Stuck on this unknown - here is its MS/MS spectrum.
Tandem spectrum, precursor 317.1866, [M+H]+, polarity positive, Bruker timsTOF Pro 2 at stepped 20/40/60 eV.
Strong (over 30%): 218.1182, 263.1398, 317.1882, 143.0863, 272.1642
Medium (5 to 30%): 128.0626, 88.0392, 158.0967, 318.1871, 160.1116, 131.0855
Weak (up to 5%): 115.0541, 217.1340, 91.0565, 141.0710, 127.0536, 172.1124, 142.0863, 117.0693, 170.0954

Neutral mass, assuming [M+H]+: 317.1866 - 1.0073 = 316.1793 Da.
Exam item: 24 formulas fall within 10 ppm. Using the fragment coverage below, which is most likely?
C9H26FN6O3P +1.6 ppm, 88%
C18H24N2O3 +2.0 ppm, 96%
C8H22F2N8O3 +3.3 ppm, 89%
Going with C18H24N2O3 here - most fragments fit it, +2.0 ppm off, RDBE 8.
Explained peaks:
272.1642 C17H22NO2+, loss of formamide (or NH3 + CO) (CH3NO)
263.1398 C14H19N2O3+, loss of C4H6
218.1182 C13H16NO2+, loss of C5H9NO
158.0967 C11H12N+, loss of C7H13NO3
143.0863 C11H11+, loss of C7H14N2O3
128.0626 C10H8+, loss of C8H17N2O3
88.0392 C3H6NO2+, loss of C15H19NO
These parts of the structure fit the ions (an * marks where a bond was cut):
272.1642 *C1(c2ccccc2)CCN(C(=O)COCC2CC2)CC1
263.1398 *OCC(=O)N1CCC(C(N)=O)(c2ccccc2)CC1
218.1182 *OCC(=O)N1CCC(*)(c2ccccc2)CC1
158.0967 *N1CCC(*)(c2ccccc2)CC1
It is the C18H24N2O3 compound drawn as NC(=O)C1(c2ccccc2)CCN(C(=O)COCC2CC2)CC1.
